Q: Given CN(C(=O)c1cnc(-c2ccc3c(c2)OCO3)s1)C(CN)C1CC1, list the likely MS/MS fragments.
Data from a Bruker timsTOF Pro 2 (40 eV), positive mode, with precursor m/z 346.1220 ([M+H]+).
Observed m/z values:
147.0322	56
204.0124	999
232.0068	462
Ion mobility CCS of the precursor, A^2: 189.5
